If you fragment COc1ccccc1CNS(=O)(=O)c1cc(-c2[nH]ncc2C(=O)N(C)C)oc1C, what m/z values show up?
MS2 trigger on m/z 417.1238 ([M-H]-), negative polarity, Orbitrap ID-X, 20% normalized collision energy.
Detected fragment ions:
417.1230 <95> C19H21N4O5S-; 311.0808 <100> C12H15N4O4S-; 218.0924 <8>; 216.0765 <5>; 200.0374 <2>; 198.0222 <3> C8H8NO3S-; 79.9806 <3> H2NO2S-
